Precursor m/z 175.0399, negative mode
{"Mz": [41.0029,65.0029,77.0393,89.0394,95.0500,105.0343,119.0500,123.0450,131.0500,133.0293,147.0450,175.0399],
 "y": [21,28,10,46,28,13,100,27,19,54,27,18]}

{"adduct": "[M-H]-", "formula": "C10H8O3", "precursor_ion": "C10H7O3-", "class": "Phenylpropanoids and polyketides > Coumarins and derivatives > Hydroxycoumarins", "np_class": "Shikimates and Phenylpropanoids / Coumarins / Simple coumarins", "groups": "phenol; benzene ring", "smiles": "Cc1cc(=O)oc2cc(O)ccc12", "name": "4-methylumbelliferone", "reported_from": "Ferula fukanensis", "instrument": "Orbitrap ID-X", "collision_energy": "60% (normalized)"}
